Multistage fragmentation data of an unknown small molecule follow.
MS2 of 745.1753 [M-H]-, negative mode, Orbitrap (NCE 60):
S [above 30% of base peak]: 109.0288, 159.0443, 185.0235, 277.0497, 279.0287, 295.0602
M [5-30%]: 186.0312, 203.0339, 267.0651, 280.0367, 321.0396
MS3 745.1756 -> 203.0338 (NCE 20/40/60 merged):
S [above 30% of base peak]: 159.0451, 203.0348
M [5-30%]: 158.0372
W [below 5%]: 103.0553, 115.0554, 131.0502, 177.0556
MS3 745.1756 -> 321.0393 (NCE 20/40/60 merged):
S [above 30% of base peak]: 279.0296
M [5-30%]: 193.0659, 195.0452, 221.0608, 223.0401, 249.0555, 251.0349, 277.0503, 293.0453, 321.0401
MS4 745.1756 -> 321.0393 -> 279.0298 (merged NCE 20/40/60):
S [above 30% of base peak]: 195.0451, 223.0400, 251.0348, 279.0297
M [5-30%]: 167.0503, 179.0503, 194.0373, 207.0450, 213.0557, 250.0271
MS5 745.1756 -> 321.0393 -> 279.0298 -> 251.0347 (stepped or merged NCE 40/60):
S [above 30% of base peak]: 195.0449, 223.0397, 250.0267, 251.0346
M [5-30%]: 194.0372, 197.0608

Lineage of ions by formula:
C38H33O16- -(C27H26O12)-> C11H7O4-
C38H33O16- -(C20H24O10)-> C18H9O6- -(C2H2O)-> C16H7O5- -(CO)-> C15H7O4-
formula	C38H34O16
class	2-arylbenzofuran flavonoids
np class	Shikimates and Phenylpropanoids; Lignans; Neolignans
name	Dimethyl lithospermate B
smiles	Oc1ccc(CC(OC(=O)C=Cc2ccc(O)c3c2C(C(=O)OC(Cc2ccc(O)c(O)c2)C(=O)OC)C(c2ccc(O)c(O)c2)O3)C(=O)OC)cc1O
reported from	Salvia przewalskii, Cynoglossum stylosum
